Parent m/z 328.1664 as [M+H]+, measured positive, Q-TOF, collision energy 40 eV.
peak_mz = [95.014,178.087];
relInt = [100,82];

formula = C18H21N3O3
smiles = O=C(NCCc1cccnc1)C1CCCCN1C(=O)c1ccco1
